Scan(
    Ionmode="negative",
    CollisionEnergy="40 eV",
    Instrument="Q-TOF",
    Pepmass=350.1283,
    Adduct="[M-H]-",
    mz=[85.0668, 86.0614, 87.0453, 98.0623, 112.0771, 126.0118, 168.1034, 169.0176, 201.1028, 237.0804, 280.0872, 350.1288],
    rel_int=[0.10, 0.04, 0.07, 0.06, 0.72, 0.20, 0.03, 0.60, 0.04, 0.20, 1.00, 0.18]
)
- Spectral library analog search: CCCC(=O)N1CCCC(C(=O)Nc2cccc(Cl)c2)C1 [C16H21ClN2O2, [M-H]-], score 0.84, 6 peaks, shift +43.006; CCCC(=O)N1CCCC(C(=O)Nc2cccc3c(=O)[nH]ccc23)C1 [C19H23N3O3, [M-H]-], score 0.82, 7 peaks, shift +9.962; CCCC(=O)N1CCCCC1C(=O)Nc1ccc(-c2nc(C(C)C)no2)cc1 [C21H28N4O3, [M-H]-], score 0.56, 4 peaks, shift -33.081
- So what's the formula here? C17H22ClN3O3
- Label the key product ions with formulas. 280.0872 C13H15ClN3O2-; 169.0176 C7H6ClN2O-; 112.0771 C6H10NO-
- What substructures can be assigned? amide; benzene ring; piperidine; aryl chloride
- Structure, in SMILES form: CC(C)C(=O)N1CCCC(C(=O)Nc2ccc(Cl)c(C(N)=O)c2)C1
